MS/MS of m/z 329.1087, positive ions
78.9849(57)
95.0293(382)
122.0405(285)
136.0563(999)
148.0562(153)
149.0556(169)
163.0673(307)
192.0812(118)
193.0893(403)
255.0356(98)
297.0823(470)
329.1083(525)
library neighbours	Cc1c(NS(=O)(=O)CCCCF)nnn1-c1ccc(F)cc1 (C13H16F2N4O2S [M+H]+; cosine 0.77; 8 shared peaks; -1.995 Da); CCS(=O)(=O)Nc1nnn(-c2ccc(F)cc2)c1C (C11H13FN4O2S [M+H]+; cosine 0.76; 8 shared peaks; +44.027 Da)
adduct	[M+H]+
formula	C13H17FN4O3S
fragments	297.0823 C12H14FN4O2S+; 255.0356 C9H8FN4O2S+; 95.0293 C6H4F+
smiles	COC(C)CS(=O)(=O)Nc1nnn(-c2ccc(F)cc2)c1C
name	N-[1-(4-fluorophenyl)-5-methyl-1H-1,2,3-triazol-4-yl]-2-methoxypropane-1-sulfonamide
instrument	Bruker timsTOF Pro 2
collision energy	stepped 20/40/60 eV
ccs	171.9
